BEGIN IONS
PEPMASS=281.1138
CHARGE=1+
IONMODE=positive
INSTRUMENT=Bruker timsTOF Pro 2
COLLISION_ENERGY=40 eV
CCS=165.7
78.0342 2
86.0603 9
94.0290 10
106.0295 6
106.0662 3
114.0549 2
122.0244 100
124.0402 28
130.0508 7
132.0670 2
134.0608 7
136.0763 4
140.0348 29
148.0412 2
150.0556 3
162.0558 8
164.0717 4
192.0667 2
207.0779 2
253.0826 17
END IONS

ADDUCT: [M+H]+
NEUTRAL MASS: 280.1059
PRECURSOR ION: C13H17N2O5+
FRAGMENTS: 140.0348 C6H6NO3+, 124.0402 C6H6NO2+, 122.0244 C6H4NO2+
FORMULA: C13H16N2O5
RDBE: 7
GROUPS: carboxylic acid; amide; pyridine; morpholine
SMILES: C1COCC(C(=O)O)N1C(=O)c1ccc(OCC)nc1
